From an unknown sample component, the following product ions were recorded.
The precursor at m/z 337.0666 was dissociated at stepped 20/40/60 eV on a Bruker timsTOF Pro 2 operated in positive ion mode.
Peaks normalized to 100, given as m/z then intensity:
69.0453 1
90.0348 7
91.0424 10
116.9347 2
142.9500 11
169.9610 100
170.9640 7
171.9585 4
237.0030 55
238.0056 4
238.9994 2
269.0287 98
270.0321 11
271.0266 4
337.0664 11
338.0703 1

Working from [M+H]+: M = 337.0666 - 1.0073 = 336.0593 Da.
Allowing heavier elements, C14H17BrN4O fits at +2.2 ppm (RDBE 8).
Formulas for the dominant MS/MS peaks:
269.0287 C11H14BrN2O+, loss of C3H4N2
237.0030 C10H10BrN2+, loss of C4H8N2O
169.9610 C6H5BrN+, loss of C8H13N3O
91.0424 C6H5N+, loss of C8H13BrN3O
90.0348 C6H4N+, loss of C8H14BrN3O
The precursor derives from 3-bromo-5-{[(4R)-2-(1H-imidazol-2-yl)-4-methoxypyrrolidin-1-yl]methyl}pyridine (C14H17BrN4O), SMILES COC1CC(c2ncc[nH]2)N(Cc2cncc(Br)c2)C1.
The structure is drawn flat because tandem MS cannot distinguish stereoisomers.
